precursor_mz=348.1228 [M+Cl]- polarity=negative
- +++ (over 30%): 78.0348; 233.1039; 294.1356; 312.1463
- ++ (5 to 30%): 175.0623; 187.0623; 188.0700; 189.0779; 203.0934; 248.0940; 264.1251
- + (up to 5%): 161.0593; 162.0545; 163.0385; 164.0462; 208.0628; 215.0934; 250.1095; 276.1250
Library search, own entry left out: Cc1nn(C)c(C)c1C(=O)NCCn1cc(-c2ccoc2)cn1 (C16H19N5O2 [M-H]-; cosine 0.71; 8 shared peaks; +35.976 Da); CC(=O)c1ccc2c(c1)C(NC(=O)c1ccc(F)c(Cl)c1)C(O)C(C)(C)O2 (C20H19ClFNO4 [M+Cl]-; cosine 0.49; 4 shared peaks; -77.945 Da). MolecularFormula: C16H19N5O2. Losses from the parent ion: ClH (hydrogen chloride) to 312.1463. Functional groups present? amide; pyridine; morpholine; pyrimidine. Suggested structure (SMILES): Cc1nc(N2CCOCC2)nc(C)c1NC(=O)c1ccncc1. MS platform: Orbitrap ID-X, MSn scans merged into one pseudo-MS2. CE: stepped or merged NCE 15/20/40/60.
